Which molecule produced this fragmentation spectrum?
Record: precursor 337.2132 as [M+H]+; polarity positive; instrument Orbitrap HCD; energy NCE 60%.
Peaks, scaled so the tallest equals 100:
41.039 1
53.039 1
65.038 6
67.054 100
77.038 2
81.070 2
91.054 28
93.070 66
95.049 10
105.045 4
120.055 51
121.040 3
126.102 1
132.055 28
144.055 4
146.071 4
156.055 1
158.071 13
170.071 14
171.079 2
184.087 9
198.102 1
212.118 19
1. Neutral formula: C19H24N6
2. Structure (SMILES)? n1c(C#N)cccc1N1C2CCC1CC(n1cc(C(C)(C)C)nn1)C2
